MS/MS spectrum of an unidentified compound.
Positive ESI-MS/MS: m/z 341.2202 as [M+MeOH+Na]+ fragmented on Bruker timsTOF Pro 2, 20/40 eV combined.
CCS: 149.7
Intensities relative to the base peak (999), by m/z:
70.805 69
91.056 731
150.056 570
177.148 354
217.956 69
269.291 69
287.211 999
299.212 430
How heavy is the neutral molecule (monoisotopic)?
286.2045
Molecular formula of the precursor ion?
C19H30N2NaO2+
Which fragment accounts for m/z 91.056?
C7H7+
Which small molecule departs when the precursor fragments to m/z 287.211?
CH3NaO
State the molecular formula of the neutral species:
C18H26N2O
Which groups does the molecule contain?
amide, secondary amine, benzene ring, piperidine, pyrrolidine
What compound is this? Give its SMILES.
N1(C(=O)CC2CCCN2)CCCCC1Cc1ccccc1
